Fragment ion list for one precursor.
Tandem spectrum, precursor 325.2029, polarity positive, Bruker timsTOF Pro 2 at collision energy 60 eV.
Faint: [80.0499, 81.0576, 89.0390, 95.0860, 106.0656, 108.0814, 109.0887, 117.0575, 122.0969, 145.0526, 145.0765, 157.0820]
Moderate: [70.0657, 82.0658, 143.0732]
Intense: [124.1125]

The [M+H]+ assignment implies a neutral mass of 325.2029 - 1.0073 = 324.1956 Da.
Formula: C19H24N4O, +1.9 ppm, RDBE 10 (one of 24 candidates at 10 ppm).
Main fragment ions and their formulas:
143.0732 C10H9N+, loss of C9H16N3O
124.1125 C8H14N+, loss of C11H11N3O
89.0390 C7H5+, loss of C12H20N4O
82.0658 C5H8N+, loss of C14H17N3O
81.0576 C5H7N+, loss of C14H18N3O
80.0499 C5H6N+, loss of C14H19N3O
70.0657 C4H8N+, loss of C15H17N3O; pyrrolinium (proline/pyrrolidine immonium)
Matched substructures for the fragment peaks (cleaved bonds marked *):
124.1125 *C(C1CC1)N1CCCC1
89.0390 *Cc1ccc(*)cc1
82.0658 *C(*)N1CCCC1
81.0576 *C(*)N1CCCC1
In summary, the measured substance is O=C(Nc1ccc(Cn2cccn2)cc1)C(C1CC1)N1CCCC1, of composition C19H24N4O.
